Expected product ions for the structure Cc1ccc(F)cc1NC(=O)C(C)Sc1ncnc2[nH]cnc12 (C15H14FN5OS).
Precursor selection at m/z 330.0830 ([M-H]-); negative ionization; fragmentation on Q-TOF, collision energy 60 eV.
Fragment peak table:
65.015:4 90.010:2 92.026:46 117.021:42 119.037:10 122.990:4 123.998:26 124.057:4 145.052:4 150.001:30 151.009:100 177.024:3
